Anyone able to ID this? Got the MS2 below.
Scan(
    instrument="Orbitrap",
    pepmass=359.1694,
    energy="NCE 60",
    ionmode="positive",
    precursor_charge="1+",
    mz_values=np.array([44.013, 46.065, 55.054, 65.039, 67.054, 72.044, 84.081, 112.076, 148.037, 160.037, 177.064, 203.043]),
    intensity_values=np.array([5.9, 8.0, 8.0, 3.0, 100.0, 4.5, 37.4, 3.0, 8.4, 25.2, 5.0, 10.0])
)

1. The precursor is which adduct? [M+H]+
2. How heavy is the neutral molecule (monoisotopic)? 358.1617
3. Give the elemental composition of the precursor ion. C16H22F3N4O2+
4. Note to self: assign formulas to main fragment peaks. 203.043 C8H6F3N2O+, 160.037 C7H5F3N+, 148.037 C6H5F3N+, 84.081 C5H10N+, 67.054 C5H7+, 55.054 C4H7+, 46.065 C2H8N+, 44.013 CH2NO+
5. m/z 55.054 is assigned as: C4H7+
6. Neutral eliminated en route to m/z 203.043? C8H16N2O
7. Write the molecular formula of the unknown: C16H21F3N4O2
8. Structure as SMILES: CCNC(=O)C1(CNC(=O)NCc2cnccc2C(F)(F)F)CCC1
